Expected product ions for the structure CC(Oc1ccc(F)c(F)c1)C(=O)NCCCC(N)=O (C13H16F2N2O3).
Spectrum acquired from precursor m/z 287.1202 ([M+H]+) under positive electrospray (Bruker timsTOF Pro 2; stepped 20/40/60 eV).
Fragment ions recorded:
86.061 100 C4H8NO+
109.045 17
112.076 7 C6H10NO+
113.020 21 C6H3F2+
127.036 27 C7H5F2+
129.052 16 C7H7F2+
140.071 52 C7H10NO2+
157.047 47 C8H7F2O+
CCS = 165.8
